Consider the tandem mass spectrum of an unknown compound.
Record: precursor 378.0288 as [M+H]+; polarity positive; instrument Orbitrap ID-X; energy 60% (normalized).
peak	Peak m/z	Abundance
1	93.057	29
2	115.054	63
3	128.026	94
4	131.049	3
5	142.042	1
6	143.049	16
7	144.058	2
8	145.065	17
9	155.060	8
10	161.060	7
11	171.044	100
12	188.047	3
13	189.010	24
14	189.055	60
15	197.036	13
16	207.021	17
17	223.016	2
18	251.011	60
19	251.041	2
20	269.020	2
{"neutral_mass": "377.0220", "fragments": "171.044 C11H7O2+; 145.065 C10H9O+; 143.049 C10H7O+; 115.054 C9H7+; 93.057 C6H7N+", "formula": "C17H13ClNO5P", "groups": "amide; phosphate; benzene ring; aryl chloride", "smiles": "c1(Cl)ccc(NC(=O)c2cc3ccccc3cc2OP(=O)(O)O)cc1", "name": "Naphthol AS-E phosphate"}
